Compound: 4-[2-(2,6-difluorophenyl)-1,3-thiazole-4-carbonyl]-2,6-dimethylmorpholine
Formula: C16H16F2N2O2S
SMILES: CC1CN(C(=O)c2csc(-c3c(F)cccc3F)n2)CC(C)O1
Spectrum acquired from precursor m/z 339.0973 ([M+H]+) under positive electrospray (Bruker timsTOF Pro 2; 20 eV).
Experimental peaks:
intermediate: 98.0975 [C6H12N+] 283.0530 [C15H11N2O2S+]
dominant: 223.9984 [C10H4F2NOS+] 281.0560 [C13H11F2N2OS+] 339.0979 [C16H17F2N2O2S+]
Collision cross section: 174.4
